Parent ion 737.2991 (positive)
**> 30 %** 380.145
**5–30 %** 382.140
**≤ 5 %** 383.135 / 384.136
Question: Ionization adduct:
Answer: [2M+Na]+
Question: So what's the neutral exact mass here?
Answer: 357.1545
Question: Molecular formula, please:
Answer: C16H27N3O2S2
Question: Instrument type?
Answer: Bruker timsTOF Pro 2
Question: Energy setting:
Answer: 40 eV
Question: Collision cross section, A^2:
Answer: 268.8
